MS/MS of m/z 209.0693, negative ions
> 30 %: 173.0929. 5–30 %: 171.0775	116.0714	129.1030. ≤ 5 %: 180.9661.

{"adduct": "[M+Cl]-", "formula": "C7H14N2O3", "fragments": "173.0929 C7H13N2O3-; 129.1030 C6H13N2O-; 116.0714 C5H10NO2-", "rdbe": "2", "groups": "carboxylic acid; amide; primary amine", "name": "Glycyl-L-valine", "smiles": "C(N)C(=O)NC(C(=O)O)C(C)C", "instrument": "Orbitrap ID-X", "collision_energy": "20% (normalized)"}
